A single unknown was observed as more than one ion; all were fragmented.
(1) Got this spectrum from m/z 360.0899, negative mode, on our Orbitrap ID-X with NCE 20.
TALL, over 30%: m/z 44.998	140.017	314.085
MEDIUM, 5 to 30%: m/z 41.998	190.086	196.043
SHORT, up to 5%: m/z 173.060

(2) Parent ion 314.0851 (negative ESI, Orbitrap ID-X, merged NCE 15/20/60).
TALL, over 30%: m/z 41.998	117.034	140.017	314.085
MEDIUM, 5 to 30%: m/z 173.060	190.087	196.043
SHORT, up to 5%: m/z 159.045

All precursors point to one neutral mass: 315.0917 from 360.0899 as [M+HCOO]-, 315.0924 from 314.0851 as [M-H]-.
Formula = C17H17NO3S
Fragments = from the [M+HCOO]- precursor, 314.085 C17H16NO3S-, 196.043 C9H10NO2S-, 190.086 C11H12NO2-, 140.017 C6H6NOS-, 41.998 CNO-
Smiles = c1cccc2oc(C(O)CCNC(=O)Cc3cccs3)cc12
